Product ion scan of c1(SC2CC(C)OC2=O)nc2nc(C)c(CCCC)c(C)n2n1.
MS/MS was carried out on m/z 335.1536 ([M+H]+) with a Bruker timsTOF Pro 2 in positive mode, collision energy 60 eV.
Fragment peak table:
strong (>30%): 147.080 161.083 [C8H9N4+] 190.134 193.055 [C8H9N4S+] 205.145 [C11H17N4+]
medium (5-30%): 68.024 85.011 [C4H5S+] 94.066 120.056 121.076 135.082 136.087 164.130 210.106 220.078 237.116 [C11H17N4S+]
Collision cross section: 181.2
